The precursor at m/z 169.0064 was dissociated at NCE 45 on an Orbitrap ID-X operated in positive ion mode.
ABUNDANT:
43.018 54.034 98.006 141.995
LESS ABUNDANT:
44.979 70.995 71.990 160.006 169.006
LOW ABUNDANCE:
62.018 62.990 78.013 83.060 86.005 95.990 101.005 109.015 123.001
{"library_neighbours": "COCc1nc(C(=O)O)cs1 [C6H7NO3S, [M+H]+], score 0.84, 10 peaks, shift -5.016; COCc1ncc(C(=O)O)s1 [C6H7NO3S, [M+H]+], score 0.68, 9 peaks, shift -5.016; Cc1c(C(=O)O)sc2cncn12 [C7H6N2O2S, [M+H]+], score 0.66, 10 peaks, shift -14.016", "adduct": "[M+H]+", "formula": "C6H4N2O2S", "fragments": "123.001 C5H3N2S+", "smiles": "O=C(O)c1csc2cncn12", "name": "imidazo[4,3-b][1,3]thiazole-3-carboxylic acid"}
